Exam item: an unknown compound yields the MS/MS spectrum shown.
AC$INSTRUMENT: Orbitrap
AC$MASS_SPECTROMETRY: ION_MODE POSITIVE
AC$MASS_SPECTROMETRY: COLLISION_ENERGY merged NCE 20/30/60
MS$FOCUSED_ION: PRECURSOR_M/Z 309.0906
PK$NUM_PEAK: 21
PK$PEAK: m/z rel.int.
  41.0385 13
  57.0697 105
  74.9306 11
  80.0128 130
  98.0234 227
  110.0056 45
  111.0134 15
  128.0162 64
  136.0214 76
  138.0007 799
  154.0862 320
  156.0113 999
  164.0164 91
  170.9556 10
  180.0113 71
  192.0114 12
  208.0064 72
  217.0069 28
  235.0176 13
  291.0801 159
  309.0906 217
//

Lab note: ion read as [M+H]+, so M = 309.0906 - 1.0073 = 308.0833 Da.
Got 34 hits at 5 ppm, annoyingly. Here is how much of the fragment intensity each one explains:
C14H16N2O4S +0.8 ppm, 99%
C11H17FN2O5S -2.9 ppm, 91%
C9H17ClN6O2S +3.6 ppm, 89%
C8H17N6O3PS +4.1 ppm, 94%
Record: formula C14H16N2O4S; mass accuracy +0.8 ppm; RDBE 8; chosen by fragment support.
Can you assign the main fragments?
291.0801 C14H15N2O3S+, loss of water (H2O)
164.0164 C8H6NOS+, loss of C6H11NO3
156.0113 C6H6NO2S+, loss of C8H11NO2
154.0862 C8H12NO2+, loss of C6H5NO2S
138.0007 C6H4NOS+, loss of C8H13NO3
136.0214 C7H6NS+, loss of C7H11NO4
98.0234 C4H4NO2+, loss of C10H13NO2S
80.0128 C4H2NO+, loss of C10H15NO3S
57.0697 C4H9+, loss of C10H8N2O4S; butyl cation
Possible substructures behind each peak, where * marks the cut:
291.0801 *C(=O)c1cccnc1SC1CC(=O)N(CCCC)C1=O
156.0113 *Sc1ncccc1C(=O)O
154.0862 *C1CC(=O)N(CCCC)C1=O
138.0007 *Sc1ncccc1C(*)=O
Output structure CCCCN1C(=O)CC(Sc2ncccc2C(=O)O)C1=O, formula C14H16N2O4S.
